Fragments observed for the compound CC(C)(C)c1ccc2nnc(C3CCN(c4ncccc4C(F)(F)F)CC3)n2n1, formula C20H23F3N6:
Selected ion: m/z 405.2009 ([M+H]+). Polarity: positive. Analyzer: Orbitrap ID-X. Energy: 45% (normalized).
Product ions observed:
DOMINANT: 189.0824 [C11H10FN2+], 209.0887 [C11H11F2N2+]. INTERMEDIATE: 57.0699 [C4H9+], 169.0762, 177.1137 [C9H13N4+], 187.0980 [C10H11N4+], 227.0793 [C11H10F3N2+], 229.1450 [C13H17N4+], 345.1824 [C20H21N6+]. MINOR: 175.0480 [C7H6F3N2+], 241.1449 [C14H17N4+], 243.1606 [C14H19N4+], 289.1198, 365.1885 [C20H22FN6+], 405.2014 [C20H24F3N6+].
